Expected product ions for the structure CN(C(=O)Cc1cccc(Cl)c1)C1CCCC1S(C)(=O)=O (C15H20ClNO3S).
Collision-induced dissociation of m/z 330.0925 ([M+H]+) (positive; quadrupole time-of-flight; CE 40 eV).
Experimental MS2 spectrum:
178.090: 999 C7H16NO2S+ | 125.015: 436 C7H6Cl+ | 98.096: 336 C6H12N+ | 70.065: 34 C4H8N+ | 67.054: 27 C5H7+
Collision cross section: 171.4
